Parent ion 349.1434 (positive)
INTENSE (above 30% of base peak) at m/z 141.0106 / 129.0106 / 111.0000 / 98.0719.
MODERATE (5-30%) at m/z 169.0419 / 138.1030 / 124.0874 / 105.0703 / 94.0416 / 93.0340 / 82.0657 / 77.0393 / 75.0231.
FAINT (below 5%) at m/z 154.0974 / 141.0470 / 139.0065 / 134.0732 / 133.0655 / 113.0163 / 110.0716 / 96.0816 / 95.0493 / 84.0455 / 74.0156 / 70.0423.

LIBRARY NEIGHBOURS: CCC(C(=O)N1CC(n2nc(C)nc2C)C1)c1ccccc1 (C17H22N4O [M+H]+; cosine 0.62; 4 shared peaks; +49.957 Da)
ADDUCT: [M+H]+
CANDIDATE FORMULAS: C17H21ClN4O2 (+2.4 ppm), C15H22F6S (+4.3 ppm), C20H25FS2 (-5.9 ppm), C12H18F6N4O (-6.8 ppm), C10H17F5N6O2 (+8.1 ppm); 81 CHNOPSFCl formulas within 10 ppm
FORMULA: C17H21ClN4O2
FRAGMENTS: 169.0419 C9H10ClO+, 138.1030 C7H12N3+, 129.0106 C6H6ClO+, 124.0874 C6H10N3+, 111.0000 C6H4Cl+, 105.0703 C8H9+, 98.0719 C4H8N3+, 82.0657 C5H8N+
GROUPS: amide, benzene ring, aryl chloride
SMILES: C(C)(C)(Oc1cccc(Cl)c1)C(=O)N1CC(n2nc(C)nc2C)C1
INSTRUMENT: Bruker timsTOF Pro 2
COLLISION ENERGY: 60 eV
CCS: 178.3
